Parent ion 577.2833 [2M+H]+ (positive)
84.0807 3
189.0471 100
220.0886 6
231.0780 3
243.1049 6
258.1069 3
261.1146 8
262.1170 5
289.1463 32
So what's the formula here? C15H17FN4O
Give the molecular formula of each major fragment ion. 289.1463 C15H18FN4O+, 261.1146 C13H14FN4O+, 84.0807 C5H10N+
Annotated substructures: amide; secondary amine; benzene ring; pyrrolidine; pyrazole; aryl fluoride
Compound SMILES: CN(C(=O)c1ccn(-c2ccccc2F)n1)C1CCNC1
Which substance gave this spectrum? 1-(2-fluorophenyl)-N-methyl-N-(pyrrolidin-3-yl)-1H-pyrazole-3-carboxamide
Instrument: Bruker timsTOF Pro 2
Collision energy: 60 eV
Collision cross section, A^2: 246.6
